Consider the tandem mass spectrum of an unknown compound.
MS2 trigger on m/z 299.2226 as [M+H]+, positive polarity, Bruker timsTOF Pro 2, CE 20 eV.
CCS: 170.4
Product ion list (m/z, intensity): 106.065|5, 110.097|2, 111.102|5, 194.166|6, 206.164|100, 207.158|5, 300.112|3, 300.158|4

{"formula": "C18H26N4", "smiles": "Cc1cc(C)n(CC2CCCCN2CCc2ccncc2)n1"}
